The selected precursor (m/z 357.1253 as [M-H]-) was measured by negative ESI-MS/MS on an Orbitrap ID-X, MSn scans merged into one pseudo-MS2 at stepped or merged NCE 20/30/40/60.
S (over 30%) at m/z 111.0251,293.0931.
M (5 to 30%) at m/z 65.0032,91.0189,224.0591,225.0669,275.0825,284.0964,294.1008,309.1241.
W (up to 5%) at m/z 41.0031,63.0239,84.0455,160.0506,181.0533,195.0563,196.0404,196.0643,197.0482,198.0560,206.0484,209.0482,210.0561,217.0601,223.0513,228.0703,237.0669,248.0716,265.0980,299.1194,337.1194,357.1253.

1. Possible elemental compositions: C19H19FN2O4 (-0.9 ppm), C15H23F4O3P (+1.3 ppm), C10H22N4O10 (-2.8 ppm), C20H20F2N2S (+2.9 ppm), C20H15FN6 (-4.6 ppm); 47 CHNOPSFCl formulas within 5 ppm
2. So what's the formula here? C19H19FN2O4
3. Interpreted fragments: 309.1241 C18H17N2O3-; 294.1008 C17H14N2O3-; 293.0931 C17H13N2O3-; 284.0964 C16H13FN2O2-; 275.0825 C17H11N2O2-; 111.0251 C6H4FO-; 91.0189 C6H3O-; 65.0032 C4HO-
4. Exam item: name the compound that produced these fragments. 2-(2-fluorophenoxy)-N-[4-methoxy-3-(2-oxopyrrolidin-1-yl)phenyl]acetamide
5. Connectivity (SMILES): COc1ccc(NC(=O)COc2ccccc2F)cc1N1CCCC1=O
